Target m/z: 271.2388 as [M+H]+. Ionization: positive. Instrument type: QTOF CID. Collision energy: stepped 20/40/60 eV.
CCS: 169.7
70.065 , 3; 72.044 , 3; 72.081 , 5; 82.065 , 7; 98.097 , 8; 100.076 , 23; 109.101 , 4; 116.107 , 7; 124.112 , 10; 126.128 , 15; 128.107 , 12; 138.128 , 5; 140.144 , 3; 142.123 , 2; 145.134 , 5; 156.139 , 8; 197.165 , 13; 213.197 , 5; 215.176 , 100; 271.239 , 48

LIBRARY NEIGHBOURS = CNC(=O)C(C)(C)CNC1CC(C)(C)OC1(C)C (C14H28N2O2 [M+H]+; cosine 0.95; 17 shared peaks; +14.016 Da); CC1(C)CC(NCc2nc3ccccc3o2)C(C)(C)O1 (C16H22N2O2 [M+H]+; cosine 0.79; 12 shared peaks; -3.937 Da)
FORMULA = C15H30N2O2
FRAGMENTS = 215.176 C11H23N2O2+; 197.165 C11H21N2O+; 156.139 C9H18NO+; 128.107 C7H14NO+; 126.128 C8H16N+; 124.112 C8H14N+; 100.076 C5H10NO+; 98.097 C6H12N+
SMILES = CCNC(=O)C(C)(C)CNC1CC(C)(C)OC1(C)C
